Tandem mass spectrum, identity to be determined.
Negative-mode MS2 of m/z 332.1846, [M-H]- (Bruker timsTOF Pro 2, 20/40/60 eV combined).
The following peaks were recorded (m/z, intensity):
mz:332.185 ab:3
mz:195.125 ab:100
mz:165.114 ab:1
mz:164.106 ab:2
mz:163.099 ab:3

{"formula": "C15H23N7O2", "smiles": "O=C(NCc1ccnn1C)N1CCCCC1c1n[nH]c(COC)n1"}
